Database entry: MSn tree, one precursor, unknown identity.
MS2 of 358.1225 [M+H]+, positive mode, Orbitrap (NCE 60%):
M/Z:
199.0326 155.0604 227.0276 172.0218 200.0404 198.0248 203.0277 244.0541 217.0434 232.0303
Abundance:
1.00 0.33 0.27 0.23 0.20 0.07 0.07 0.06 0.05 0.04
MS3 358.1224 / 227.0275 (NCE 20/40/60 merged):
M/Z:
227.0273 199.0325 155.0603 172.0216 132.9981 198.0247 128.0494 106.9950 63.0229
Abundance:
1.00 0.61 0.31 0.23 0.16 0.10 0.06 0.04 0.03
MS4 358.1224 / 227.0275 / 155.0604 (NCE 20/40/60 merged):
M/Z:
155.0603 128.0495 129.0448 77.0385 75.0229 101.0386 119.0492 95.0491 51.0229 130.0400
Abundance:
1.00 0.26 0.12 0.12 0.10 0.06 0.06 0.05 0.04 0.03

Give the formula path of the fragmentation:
C18H20N3O3S+, minus C6H13NO2 gives C12H7N2OS+
Best-fit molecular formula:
C18H19N3O3S
Structure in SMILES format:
n1(-c2nc3ccc(C(=O)NC(C(=O)O)C(C)CC)cc3s2)cccc1
